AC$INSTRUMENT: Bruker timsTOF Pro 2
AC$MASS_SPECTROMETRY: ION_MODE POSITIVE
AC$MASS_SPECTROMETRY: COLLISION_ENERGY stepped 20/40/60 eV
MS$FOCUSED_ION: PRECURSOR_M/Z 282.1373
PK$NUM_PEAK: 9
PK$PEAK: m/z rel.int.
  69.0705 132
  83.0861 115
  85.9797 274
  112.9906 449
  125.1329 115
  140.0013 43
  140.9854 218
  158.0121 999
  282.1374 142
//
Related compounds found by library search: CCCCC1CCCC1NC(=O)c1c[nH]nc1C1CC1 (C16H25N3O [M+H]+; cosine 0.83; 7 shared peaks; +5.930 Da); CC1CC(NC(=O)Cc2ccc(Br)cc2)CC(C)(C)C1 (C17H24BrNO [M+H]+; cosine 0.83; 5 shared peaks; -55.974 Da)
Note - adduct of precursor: [M+H]+
Which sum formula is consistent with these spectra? C14H20ClN3O
Report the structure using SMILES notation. CC1CC(C)(C)CCC1NC(=O)c1ncncc1Cl
